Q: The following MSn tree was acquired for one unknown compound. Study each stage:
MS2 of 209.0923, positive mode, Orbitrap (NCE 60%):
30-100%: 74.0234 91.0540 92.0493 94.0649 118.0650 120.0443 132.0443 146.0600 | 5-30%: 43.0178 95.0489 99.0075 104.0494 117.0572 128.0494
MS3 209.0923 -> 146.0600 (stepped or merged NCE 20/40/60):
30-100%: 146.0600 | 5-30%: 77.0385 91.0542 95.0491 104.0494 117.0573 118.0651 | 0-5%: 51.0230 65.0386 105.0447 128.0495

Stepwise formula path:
C10H13N2O3+ -(CH5NO2)-> C9H8NO+
{"adduct": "[M+H]+", "formula": "C10H12N2O3", "class": "Carbonyl compounds", "smiles": "NC(CC(=O)c1ccccc1N)C(=O)O", "reported_from": "Homo sapiens"}
